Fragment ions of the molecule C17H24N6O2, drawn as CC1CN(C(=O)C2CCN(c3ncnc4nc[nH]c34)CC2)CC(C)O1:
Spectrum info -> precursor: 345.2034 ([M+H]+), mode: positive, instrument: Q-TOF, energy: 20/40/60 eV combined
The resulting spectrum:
Intense (30-100%): 148.0623 [C6H6N5+] 202.1095 [C10H12N5+] 345.2036 [C17H25N6O2+]. Moderate (5-30%): 119.0358 [C5H3N4+] 162.0780 [C7H8N5+] 174.0781 [C8H8N5+] 190.0732 210.1494 [C12H20NO2+] 230.1041 [C11H12N5O+]. Faint (0-5%): 116.1076 [C6H14NO+] 120.0444 [C7H6NO+] 121.0513 [C5H5N4+] 135.0639 136.0622 [C5H6N5+] 200.0938 [C10H10N5+] 212.0943 [C11H10N5+].
